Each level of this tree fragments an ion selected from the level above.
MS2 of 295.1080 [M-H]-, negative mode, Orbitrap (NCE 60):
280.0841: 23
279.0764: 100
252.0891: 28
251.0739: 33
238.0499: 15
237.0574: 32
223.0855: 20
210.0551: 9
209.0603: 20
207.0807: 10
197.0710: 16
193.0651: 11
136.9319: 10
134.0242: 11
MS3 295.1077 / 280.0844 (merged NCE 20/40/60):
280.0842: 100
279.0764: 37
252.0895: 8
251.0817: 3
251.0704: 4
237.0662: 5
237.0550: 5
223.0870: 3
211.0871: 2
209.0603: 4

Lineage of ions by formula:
C17H15N2O3-, minus CH3 gives C16H12N2O3-
{"formula": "C17H16N2O3", "smiles": "COc1ccc(-c2c(-c3ccc(O)cc3O)n[nH]c2C)cc1"}
